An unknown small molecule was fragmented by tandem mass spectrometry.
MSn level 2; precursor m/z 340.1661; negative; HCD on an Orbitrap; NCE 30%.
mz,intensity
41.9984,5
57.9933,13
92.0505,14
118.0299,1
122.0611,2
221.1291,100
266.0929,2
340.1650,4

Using [M-H]-, the arithmetic 340.1661 + 1.0073 gives 341.1734 Da for M.
My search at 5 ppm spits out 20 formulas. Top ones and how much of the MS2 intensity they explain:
C9H21F2N9O3 -0.5 ppm, 99%
C13H24N7O2P +1.4 ppm, 100%
C19H23N3O3 -1.7 ppm, 100%
C12H20FN9O2 +2.9 ppm, 100%
Parsimony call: C19H23N3O3 (-1.7 ppm, RDBE 10) beats C13H24N7O2P, which covers the fragments equally but needs more heteroatom kinds.
Main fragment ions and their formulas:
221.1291 C12H17N2O2-, loss of C7H5NO
92.0505 C6H6N-, loss of C13H16N2O3
57.9933 CNO2-, loss of C18H22N2O
41.9984 CNO-, loss of C18H22N2O2; cyanate
Which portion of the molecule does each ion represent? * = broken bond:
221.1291 *N(CCCC)Cc1ccc(C(=O)NO)cc1
92.0505 *Nc1ccccc1
57.9933 *C(=O)NO
Confirmed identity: Nexturastat A, C19H23N3O3, CCCCN(Cc1ccc(C(=O)NO)cc1)C(=O)Nc1ccccc1
